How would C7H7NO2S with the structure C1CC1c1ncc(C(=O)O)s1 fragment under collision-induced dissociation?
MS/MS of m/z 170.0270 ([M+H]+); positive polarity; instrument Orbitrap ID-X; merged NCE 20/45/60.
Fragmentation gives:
mz | 44.9793 | 54.0337 | 57.9870 | 58.9948 | 68.0492 | 85.0104 | 86.0056 | 98.0056 | 116.0163 | 126.0370 | 170.0271
Abund | 3 | 4 | 4 | 30 | 2 | 6 | 4 | 23 | 3 | 13 | 100
